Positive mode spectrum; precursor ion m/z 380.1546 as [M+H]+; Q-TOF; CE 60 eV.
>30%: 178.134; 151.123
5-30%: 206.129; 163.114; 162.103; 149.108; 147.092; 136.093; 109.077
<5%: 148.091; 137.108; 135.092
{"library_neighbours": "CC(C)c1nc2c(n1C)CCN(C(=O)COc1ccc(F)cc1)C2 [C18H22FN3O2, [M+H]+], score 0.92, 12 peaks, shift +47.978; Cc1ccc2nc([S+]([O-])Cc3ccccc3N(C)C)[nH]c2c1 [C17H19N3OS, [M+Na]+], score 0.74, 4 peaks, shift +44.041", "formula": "C19H23ClFN3O2", "rdbe": "9", "smiles": "CC(Oc1ccc(F)cc1Cl)C(=O)N1CCc2c(nc(C(C)C)n2C)C1"}
